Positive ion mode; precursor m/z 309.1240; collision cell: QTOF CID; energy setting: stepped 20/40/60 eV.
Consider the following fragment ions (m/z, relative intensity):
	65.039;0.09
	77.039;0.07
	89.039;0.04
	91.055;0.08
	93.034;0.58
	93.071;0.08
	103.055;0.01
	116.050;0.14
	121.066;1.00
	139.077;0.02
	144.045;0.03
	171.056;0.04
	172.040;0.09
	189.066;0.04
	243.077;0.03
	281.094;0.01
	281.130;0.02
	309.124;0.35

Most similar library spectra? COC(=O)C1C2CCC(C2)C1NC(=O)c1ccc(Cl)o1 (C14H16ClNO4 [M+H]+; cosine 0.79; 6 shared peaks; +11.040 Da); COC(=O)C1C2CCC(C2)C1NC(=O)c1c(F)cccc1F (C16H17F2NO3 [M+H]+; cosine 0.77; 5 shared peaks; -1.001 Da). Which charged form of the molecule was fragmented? [M+H-H2O]+. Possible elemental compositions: C18H18N2O4 (+1.9 ppm), C10H22N4O6S (+3.9 ppm), C8H20Cl2N10 (+7.2 ppm); 55 CHNOPSFCl formulas within 10 ppm. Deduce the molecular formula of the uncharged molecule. C18H18N2O4. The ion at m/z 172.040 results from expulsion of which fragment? C8H11NO. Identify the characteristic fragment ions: 77.039 = phenyl. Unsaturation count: 11. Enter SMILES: O=C(NC1C2CCC(C2)C1C(=O)O)c1coc(-c2ccccc2)n1. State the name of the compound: 3-(2-phenyl-1,3-oxazole-4-amido)bicyclo[2.2.1]heptane-2-carboxylic acid.
